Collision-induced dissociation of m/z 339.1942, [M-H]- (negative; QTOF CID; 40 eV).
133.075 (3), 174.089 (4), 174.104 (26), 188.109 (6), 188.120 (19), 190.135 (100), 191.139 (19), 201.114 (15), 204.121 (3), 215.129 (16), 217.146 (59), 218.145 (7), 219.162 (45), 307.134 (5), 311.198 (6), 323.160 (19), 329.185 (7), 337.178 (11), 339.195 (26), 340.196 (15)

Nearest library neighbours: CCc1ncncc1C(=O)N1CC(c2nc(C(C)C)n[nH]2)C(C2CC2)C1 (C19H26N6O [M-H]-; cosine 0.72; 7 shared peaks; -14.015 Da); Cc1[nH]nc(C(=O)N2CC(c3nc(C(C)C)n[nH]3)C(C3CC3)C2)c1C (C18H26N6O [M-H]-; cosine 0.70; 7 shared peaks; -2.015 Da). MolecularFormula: C18H24N6O. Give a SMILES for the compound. Cc1ccc(C(=O)N2CC(c3nc(C(C)C)n[nH]3)C(C3CC3)C2)nn1. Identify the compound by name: 3-[(3R,4R)-3-cyclopropyl-4-[3-(propan-2-yl)-1H-1,2,4-triazol-5-yl]pyrrolidine-1-carbonyl]-6-methylpyridazine.
